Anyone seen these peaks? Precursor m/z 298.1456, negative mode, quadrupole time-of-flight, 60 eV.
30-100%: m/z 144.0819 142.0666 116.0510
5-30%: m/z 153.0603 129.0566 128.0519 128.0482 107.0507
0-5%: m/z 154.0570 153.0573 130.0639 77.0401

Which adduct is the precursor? [M-H]-. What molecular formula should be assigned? C18H21NO3. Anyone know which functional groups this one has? carboxylic acid, amide, benzene ring. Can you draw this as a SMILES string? O=C(O)C1CCC(C(=O)N2CC3(CC3)c3ccccc32)CC1. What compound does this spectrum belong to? (1r,4r)-4-({1',2'-dihydrospiro[cyclopropane-1,3'-indol]-1'-yl}carbonyl)cyclohexane-1-carboxylic acid.
